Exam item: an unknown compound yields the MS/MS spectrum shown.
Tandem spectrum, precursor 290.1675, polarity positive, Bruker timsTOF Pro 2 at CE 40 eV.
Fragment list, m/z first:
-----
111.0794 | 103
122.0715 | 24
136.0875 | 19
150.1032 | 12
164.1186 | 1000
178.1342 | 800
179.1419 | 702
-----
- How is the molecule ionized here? [M+H]+
- Enter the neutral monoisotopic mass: 289.1590
- Elemental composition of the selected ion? C16H21FN3O+
- Assign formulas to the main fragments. 178.1342 C10H16N3+; 164.1186 C9H14N3+
- Can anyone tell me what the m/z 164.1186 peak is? C9H14N3+
- Precursor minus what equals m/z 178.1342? C6H5FO
- Identify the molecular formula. C16H20FN3O
- Ring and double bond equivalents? 8
- Anyone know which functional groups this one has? benzene ring, aryl fluoride
- Title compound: 3-[1-(4-fluorophenoxy)ethyl]-6,6-dimethyl-5H,6H,7H,8H-[1,2,4]triazolo[4,3-a]pyridine
- Annotated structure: CC(Oc1ccc(F)cc1)c1nnc2n1CC(C)(C)CC2
